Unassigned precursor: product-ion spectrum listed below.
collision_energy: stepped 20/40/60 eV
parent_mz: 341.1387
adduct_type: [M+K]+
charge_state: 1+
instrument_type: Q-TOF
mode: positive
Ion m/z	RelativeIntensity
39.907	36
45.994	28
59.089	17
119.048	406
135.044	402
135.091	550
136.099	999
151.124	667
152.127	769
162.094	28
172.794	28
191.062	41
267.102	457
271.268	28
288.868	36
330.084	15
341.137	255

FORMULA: C16H22N4O2
SMILES: CN1CCCC(CNC(=O)c2ccoc2)C1c1cncn1C
